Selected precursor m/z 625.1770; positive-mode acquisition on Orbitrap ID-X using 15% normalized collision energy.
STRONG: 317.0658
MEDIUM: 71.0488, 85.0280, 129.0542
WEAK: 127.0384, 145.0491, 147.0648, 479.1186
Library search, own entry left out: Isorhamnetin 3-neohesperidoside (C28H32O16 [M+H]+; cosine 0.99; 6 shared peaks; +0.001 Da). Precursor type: [M+H]+. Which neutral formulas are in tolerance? C28H32O16 (+1.1 ppm), C28H31F6O7P (-2.3 ppm), C20H28Cl2F6N10O2 (+3.1 ppm), C23H38ClN6O6PS2 (-3.7 ppm), C36H33ClN2O2S2 (+4.0 ppm); 529 CHNOPSFCl formulas within 5 ppm. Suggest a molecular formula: C28H32O16. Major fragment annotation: 317.0658 C16H13O7+; 147.0648 C6H11O4+; 129.0542 C6H9O3+; 85.0280 C4H5O2+; 71.0488 C4H7O+. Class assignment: Phenylpropanoids and polyketides > Flavonoids > Flavonoid glycosides. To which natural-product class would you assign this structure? Shikimates and Phenylpropanoids > Flavonoids. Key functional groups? phenol; alcohol; methoxy; glycoside; benzene ring. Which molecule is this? Narcissoside. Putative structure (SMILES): COc1cc(-c2oc3cc(O)cc(O)c3c(=O)c2OC2OC(COC3OC(C)C(O)C(O)C3O)C(O)C(O)C2O)ccc1O.
